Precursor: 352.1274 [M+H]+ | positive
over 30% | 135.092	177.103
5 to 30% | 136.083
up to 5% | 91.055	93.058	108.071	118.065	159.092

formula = C17H16F3N3O2
fragments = 177.103 C10H13N2O+; 118.065 C8H8N+; 93.058 C6H7N+
rdbe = 10
groups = amide; aniline nitrogen; benzene ring; aryl fluoride
smiles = CC(=O)Nc1cccc(NC(C)C(=O)Nc2ccc(F)c(F)c2F)c1
instrument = Bruker timsTOF Pro 2
collision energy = 40 eV
ccs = 182.6
